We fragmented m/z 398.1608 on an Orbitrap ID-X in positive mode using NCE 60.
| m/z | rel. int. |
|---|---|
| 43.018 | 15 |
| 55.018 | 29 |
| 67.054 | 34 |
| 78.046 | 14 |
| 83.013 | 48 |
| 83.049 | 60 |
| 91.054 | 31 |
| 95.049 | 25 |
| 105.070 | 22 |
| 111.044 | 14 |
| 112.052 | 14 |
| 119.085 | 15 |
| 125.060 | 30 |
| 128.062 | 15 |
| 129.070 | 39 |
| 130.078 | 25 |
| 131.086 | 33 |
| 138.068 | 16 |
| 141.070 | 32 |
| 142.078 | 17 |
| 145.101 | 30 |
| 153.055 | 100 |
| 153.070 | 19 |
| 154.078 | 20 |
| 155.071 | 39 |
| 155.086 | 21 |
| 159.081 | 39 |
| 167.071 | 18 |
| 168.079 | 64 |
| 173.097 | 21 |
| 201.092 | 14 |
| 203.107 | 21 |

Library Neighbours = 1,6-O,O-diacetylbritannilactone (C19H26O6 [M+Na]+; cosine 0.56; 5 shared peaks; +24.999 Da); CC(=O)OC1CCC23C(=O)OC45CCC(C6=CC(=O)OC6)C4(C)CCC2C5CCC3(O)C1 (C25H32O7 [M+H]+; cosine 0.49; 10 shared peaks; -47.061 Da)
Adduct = [M+H]+
Formula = C22H23NO6
Diagnostic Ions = 91.054 = benzyl/tropylium
Class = Benzenoids > Benzene and substituted derivatives > Nitrobenzenes
Np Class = Polyketides; Cyclic polyketides
Groups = methoxy; nitro; benzene ring
Name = Aureothin
Smiles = COc1oc(C2CC(=CC(C)=Cc3ccc([N+](=O)[O-])cc3)CO2)c(C)c(=O)c1C
